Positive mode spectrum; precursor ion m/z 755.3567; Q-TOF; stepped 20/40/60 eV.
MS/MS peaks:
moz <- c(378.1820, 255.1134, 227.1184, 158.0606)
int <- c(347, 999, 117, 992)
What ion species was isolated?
[2M+H]+
Neutral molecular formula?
C22H23N3O3
Proposed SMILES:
COc1ccc(NC(=O)C2CCCN2C(=O)c2cn(C)c3ccccc23)cc1
